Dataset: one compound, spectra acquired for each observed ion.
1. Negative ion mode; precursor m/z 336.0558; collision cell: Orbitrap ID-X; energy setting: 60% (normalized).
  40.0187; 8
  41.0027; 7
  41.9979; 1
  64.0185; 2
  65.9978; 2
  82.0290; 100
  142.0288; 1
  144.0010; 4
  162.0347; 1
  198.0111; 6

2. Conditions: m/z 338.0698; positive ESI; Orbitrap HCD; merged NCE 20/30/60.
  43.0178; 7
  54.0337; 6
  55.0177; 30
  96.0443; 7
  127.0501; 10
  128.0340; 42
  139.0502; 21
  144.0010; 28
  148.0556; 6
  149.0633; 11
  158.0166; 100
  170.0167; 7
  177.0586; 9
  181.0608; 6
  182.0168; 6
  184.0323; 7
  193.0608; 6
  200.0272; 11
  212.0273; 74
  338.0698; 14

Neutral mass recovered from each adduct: 337.0631 from 336.0558 as [M-H]-; 337.0625 from 338.0698 as [M+H]+.
Give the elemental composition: C15H13ClFN3O3
For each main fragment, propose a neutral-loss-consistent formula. from the [M+H]+ precursor, 212.0273 C10H8ClFNO+, 158.0166 C7H6ClFN+, 144.0010 C6H4ClFN+, 139.0502 C6H7N2O2+, 55.0177 C3H3O+
What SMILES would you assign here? C1C(C(=O)Nc2ccc(F)c(Cl)c2)CN1C(=O)c1cc(C)on1
